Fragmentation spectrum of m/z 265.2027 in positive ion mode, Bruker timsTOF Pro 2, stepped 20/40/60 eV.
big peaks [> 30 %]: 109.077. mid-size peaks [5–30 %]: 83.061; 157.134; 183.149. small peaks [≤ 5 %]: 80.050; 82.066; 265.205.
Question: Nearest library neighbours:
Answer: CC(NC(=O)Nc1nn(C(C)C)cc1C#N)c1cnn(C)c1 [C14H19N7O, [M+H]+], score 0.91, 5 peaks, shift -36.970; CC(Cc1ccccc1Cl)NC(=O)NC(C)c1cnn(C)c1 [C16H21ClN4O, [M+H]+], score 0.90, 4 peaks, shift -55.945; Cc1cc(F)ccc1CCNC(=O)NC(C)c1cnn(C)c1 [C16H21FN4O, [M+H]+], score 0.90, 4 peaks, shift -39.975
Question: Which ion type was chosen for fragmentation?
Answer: [M+H]+
Question: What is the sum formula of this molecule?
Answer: C14H24N4O
Question: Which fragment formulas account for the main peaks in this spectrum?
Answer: 183.149 C10H19N2O+; 157.134 C8H17N2O+; 109.077 C6H9N2+; 83.061 C4H7N2+; 82.066 C5H8N+
Question: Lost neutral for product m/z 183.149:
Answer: C4H6N2
Question: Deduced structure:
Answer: C1CC(NC(=O)NC(C)c2cnn(C)c2)CCC1C
